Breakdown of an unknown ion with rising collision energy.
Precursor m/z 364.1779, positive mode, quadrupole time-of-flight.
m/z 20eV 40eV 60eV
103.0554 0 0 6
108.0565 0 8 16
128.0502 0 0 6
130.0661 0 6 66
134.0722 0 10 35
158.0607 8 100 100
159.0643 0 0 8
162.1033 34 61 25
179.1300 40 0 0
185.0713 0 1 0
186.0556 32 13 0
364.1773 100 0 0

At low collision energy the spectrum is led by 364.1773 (C20H22N5O2+); at high energy, 158.0607 (C10H8NO+) takes over.
1. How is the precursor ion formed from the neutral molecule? [M+H]+
2. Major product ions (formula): 186.0556 C11H8NO2+, 179.1300 C9H15N4+, 162.1033 C9H12N3+, 158.0607 C10H8NO+, 134.0722 C7H8N3+, 130.0661 C9H8N+, 108.0565 C5H6N3+
3. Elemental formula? C20H21N5O2
4. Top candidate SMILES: O=C(Cc1cc2ccccc2[nH]c1=O)NC1CCCN(c2ncccn2)C1
